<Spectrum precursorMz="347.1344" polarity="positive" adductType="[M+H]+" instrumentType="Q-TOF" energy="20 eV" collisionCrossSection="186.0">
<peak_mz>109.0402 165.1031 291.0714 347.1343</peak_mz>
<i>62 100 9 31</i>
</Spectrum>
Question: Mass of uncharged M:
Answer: 346.1264
Question: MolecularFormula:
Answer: C17H19FN4OS
Question: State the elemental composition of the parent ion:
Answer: C17H20FN4OS+
Question: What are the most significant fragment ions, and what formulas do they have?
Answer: 291.0714 C13H12FN4OS+; 165.1031 C9H13N2O+; 109.0402 C5H5N2O+
Question: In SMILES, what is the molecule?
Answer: Cc1c(F)ccc2sc(NC(=O)c3cnn(C(C)(C)C)c3C)nc12
